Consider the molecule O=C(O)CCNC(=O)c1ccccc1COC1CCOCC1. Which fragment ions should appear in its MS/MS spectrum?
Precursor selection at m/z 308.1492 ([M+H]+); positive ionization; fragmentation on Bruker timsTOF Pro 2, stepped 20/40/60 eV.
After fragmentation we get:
INTENSE, over 30%: 146.061 206.082
MODERATE, 5 to 30%: 91.055 119.050 135.045
FAINT, up to 5%: 116.050 118.066 188.072
